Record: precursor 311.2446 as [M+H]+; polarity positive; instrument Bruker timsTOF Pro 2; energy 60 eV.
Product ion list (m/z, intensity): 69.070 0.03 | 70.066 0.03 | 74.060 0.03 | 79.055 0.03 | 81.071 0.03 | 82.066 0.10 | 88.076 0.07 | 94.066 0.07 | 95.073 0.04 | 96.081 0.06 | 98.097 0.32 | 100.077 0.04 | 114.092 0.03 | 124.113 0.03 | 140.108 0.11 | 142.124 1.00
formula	C16H30N4O2
groups	alcohol, tertiary amine, piperidine
smiles	CN(Cc1noc(C(C)(C)C)n1)CC1CCN(CCO)CC1
